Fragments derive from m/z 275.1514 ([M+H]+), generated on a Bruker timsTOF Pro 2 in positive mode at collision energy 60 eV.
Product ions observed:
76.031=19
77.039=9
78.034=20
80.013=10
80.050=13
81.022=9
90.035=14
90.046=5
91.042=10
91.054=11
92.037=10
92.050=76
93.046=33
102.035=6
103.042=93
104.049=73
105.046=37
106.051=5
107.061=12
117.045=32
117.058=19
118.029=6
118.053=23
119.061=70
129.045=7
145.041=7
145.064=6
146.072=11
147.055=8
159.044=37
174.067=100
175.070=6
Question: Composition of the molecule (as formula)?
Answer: C14H18N4O2
Question: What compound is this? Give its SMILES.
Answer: Cn1ncc(C(=O)NCC2CCOC2)c1-n1cccc1
